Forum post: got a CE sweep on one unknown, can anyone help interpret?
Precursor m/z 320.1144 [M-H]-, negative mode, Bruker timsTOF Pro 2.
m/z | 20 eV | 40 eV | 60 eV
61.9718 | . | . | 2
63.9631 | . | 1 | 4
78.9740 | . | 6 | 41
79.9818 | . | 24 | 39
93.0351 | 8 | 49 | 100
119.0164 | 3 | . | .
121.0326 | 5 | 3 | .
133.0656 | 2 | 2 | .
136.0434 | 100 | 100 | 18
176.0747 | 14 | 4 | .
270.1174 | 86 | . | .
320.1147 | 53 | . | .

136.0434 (C4H10NO2S-) dominates at low energy and 93.0351 (C6H5O-) at high energy.
{"formula": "C14H21F2NO3S", "smiles": "C(C)C(NS(=O)(=O)CCCC)c1ccccc1OC(F)F"}
